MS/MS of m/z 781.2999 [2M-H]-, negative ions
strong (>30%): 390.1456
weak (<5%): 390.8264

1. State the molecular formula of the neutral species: C22H21N3O4
2. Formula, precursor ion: C44H41N6O8-
3. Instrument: Bruker timsTOF Pro 2
4. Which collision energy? 20 eV
5. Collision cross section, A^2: 278.7
